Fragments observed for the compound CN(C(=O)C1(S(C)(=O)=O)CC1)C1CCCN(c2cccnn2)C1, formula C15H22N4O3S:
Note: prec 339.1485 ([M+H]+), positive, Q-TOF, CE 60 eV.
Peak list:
mz,intensity
79.030,6
80.050,10
81.046,26
82.066,4
93.045,6
94.053,10
96.056,10
106.040,3
106.053,4
107.061,21
108.056,90
117.045,5
118.056,4
120.056,60
132.056,3
133.064,10
134.072,100
145.077,3
147.078,3
162.103,58
